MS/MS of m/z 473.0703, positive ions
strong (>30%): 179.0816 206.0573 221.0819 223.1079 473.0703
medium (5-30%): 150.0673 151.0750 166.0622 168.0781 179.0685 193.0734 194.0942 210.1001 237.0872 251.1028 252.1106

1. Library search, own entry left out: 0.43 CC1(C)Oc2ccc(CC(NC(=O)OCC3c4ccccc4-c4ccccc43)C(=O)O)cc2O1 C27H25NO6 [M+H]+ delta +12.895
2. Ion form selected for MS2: [M+H]+
3. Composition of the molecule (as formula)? C22H21BrN2O5
4. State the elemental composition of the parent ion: C22H22BrN2O5+
5. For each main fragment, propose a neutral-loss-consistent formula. 223.1079 C11H15N2O3+, 210.1001 C10H14N2O3+, 179.0816 C9H11N2O2+
6. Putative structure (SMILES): COc1cc(OC)c(OC)cc1C=NNC(=O)COc1ccc2ccccc2c1Br
7. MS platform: Orbitrap ID-X
8. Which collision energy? stepped or merged NCE 20/30/60
